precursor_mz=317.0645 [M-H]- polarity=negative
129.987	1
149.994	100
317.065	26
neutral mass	318.0711
formula	C10H12F2N6O2S
precursor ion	C10H11F2N6O2S-
smiles	Cc1noc(C(C)(C)NC(=O)Nc2nnc(C(F)F)s2)n1
instrument	Bruker timsTOF Pro 2
collision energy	20 eV
ccs	171.7
